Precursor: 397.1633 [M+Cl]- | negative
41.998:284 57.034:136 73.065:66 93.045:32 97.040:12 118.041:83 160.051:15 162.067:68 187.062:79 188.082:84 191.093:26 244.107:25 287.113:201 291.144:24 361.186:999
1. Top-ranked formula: C18H26N4O4
2. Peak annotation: 361.186 C18H25N4O4-, 287.113 C14H15N4O3-, 188.082 C10H10N3O-, 187.062 C9H7N4O-, 162.067 C8H8N3O-, 118.041 C6H4N3-, 57.034 C3H5O-, 41.998 CNO-
3. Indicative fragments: 41.998 = cyanate
4. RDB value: 8
5. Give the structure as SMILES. CC(C)C(=O)Nc1ncccc1C(=O)NC1CN(C(=O)OC(C)(C)C)C1
6. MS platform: Orbitrap ID-X
7. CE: merged NCE 15/20/60
